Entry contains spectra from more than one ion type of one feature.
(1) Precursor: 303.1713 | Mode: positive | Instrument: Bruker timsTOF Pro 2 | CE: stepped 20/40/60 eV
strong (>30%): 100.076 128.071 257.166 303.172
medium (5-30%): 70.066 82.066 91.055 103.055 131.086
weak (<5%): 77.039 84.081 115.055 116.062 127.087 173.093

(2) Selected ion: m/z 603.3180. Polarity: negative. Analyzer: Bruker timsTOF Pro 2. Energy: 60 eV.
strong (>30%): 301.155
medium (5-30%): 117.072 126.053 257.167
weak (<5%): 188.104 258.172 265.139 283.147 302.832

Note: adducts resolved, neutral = 302.1640 from 303.1713 as [M+H]+; 302.1626 from 603.3180 as [2M-H]-.
Formula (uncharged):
C17H22N2O3
Which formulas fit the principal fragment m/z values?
from the [M+H]+ precursor, 257.166 C16H21N2O+; 128.071 C6H10NO2+; 103.055 C8H7+; 100.076 C5H10NO+; 82.066 C5H8N+
Proposed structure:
O=C(CN1CCCC1C(=O)O)NCC1(c2ccccc2)CC1
